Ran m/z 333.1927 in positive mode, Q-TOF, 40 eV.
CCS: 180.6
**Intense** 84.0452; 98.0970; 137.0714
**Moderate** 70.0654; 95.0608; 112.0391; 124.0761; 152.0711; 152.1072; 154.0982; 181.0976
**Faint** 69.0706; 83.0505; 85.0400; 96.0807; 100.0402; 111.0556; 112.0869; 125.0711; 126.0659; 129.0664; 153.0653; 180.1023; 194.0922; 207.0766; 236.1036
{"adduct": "[M+H]+", "formula": "C17H24N4O3", "groups": "amide, lactam", "smiles": "Cc1nc(C2(NC(=O)C3CC(=O)N(C4CCCC4)C3)CCC2)no1", "name": "1-cyclopentyl-N-[1-(5-methyl-1,2,4-oxadiazol-3-yl)cyclobutyl]-5-oxopyrrolidine-3-carboxamide"}
